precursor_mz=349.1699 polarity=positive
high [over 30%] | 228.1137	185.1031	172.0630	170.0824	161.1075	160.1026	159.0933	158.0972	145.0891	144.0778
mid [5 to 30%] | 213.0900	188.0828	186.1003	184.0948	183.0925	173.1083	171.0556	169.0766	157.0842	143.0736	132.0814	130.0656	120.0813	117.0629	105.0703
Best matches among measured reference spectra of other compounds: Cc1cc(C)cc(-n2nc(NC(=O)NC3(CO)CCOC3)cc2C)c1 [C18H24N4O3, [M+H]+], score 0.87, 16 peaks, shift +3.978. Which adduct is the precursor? [M+H]+. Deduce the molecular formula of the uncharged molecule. C17H24N4O2S. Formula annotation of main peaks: 228.1137 C13H14N3O+; 183.0925 C12H11N2+; 173.1083 C11H13N2+; 169.0766 C11H9N2+; 105.0703 C8H9+. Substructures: urea, benzene ring, pyrazole. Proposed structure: Cc1cc(C)cc(-n2nc(NC(=O)NC(C)CS(C)=O)cc2C)c1. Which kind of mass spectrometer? Bruker timsTOF Pro 2. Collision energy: 60 eV. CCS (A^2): 190.7.
